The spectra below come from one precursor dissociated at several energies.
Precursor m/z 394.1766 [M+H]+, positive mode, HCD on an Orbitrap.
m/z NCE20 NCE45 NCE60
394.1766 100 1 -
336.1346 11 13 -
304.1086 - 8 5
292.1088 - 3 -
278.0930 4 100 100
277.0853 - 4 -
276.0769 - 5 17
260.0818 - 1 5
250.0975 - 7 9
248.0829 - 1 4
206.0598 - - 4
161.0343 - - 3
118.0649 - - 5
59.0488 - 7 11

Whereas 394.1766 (C22H24N3O4+) is the most intense fragment under gentle conditions, 278.0930 (C16H12N3O2+) prevails under harsh ones.
FRAGMENTS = 336.1346 C19H18N3O3+; 278.0930 C16H12N3O2+; 276.0769 C16H10N3O2+; 59.0488 C3H7O+
FORMULA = C22H23N3O4
SMILES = C#Cc1cccc(Nc2ncnc3cc(OCCOC)c(OCCOC)cc23)c1
NAME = Erlotinib
